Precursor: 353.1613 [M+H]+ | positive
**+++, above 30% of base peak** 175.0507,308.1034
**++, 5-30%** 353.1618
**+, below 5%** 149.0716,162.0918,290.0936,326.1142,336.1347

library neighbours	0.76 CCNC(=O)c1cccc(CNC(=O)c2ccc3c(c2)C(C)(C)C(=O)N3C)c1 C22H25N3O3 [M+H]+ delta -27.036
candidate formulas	C16H29FO3S2 (-0.5 ppm), C19H20N4O3 (+1.4 ppm), C11H24F4N4O2S (-4.5 ppm), C11H21FN6O6 (+9.5 ppm); 59 CHNOPSFCl formulas within 10 ppm
formula	C19H20N4O3
precursor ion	C19H21N4O3+
fragments	308.1034 C17H14N3O3+; 175.0507 C9H7N2O2+
smiles	CCNC(=O)c1cccc(CNC(=O)c2cn(C)nc2-c2ccoc2)c1
instrument	Bruker timsTOF Pro 2
collision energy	20 eV
ccs	176.9
